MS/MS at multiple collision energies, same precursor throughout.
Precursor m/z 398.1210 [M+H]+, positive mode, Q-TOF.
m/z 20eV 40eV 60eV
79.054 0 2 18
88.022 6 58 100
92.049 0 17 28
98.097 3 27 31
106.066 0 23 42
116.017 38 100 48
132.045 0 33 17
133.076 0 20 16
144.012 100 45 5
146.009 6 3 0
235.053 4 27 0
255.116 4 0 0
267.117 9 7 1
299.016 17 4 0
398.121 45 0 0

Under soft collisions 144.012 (C5H6NO2S+) leads; under hard collisions 88.022 (C3H6NS+) leads.
fragments	299.016 C11H11N2O4S2+; 235.053 C11H11N2O2S+; 144.012 C5H6NO2S+; 133.076 C8H9N2+; 132.045 C8H6NO+; 116.017 C4H6NOS+; 106.066 C7H8N+; 98.097 C6H12N+
formula	C17H23N3O4S2
smiles	CC1CCN(S(=O)(=O)c2ccc(NC(=O)CN3CSCC3=O)cc2)CC1
